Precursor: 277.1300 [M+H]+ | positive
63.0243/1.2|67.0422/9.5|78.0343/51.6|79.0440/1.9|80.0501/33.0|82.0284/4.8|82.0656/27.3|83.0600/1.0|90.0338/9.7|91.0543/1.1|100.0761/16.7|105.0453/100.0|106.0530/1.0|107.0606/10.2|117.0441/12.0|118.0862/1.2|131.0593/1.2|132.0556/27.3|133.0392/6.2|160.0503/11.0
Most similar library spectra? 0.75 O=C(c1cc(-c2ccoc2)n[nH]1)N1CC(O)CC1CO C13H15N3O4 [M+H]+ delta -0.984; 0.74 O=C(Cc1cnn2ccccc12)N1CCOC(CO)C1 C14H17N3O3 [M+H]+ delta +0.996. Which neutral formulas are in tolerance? C13H16N4O3 (+1.7 ppm), C13H24O2S2 (+3.4 ppm), C11H21N2O4P (-4.2 ppm), C12H20O7 (+6.6 ppm), C13H19ClF2N2 (+8.1 ppm); 16 CHNOPSFCl formulas within 10 ppm. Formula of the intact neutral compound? C13H16N4O3. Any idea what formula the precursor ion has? C13H17N4O3+. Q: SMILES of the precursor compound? O=C(Nc1cnn2ccccc12)N1CC(O)CC1CO. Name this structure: 4-hydroxy-2-(hydroxymethyl)-N-{pyrazolo[1,5-a]pyridin-3-yl}pyrrolidine-1-carboxamide. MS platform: Bruker timsTOF Pro 2. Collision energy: 60 eV. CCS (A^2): 165.4.
